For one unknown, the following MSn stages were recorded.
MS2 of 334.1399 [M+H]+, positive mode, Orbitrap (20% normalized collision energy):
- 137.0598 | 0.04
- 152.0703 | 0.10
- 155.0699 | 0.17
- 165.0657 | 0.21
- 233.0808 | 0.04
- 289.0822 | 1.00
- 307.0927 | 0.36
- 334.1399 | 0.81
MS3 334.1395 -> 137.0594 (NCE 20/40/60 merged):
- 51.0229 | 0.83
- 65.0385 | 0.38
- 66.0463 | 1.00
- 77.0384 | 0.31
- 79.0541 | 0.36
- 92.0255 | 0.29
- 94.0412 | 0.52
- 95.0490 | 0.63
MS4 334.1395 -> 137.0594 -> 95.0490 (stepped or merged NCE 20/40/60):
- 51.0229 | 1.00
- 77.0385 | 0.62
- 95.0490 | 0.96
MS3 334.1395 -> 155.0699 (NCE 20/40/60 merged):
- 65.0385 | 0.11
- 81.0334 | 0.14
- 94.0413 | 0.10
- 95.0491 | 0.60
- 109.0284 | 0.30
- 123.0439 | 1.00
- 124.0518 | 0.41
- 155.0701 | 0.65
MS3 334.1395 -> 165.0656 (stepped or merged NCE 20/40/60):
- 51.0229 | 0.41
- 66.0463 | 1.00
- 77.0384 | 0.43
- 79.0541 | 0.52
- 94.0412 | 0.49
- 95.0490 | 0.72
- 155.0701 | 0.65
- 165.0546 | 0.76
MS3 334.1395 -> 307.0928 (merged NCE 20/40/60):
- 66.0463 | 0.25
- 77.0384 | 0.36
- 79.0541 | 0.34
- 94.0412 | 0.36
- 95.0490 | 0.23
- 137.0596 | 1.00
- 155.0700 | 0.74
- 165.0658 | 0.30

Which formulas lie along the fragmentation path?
C16H20N3O5+ -(C8H11N3O3)-> C8H9O2+ -(C2H2O)-> C6H7O+
Q: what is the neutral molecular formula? C16H19N3O5. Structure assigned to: 1-(3,4-DIMETHOXYPHENYL)-N-ETHYL-6-METHOXY-4-OXO-1,4-DIHYDROPYRIDAZINE-3-CARBOXAMIDE. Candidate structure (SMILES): CCNC(=O)c1nn(-c2ccc(OC)c(OC)c2)c(OC)cc1=O.
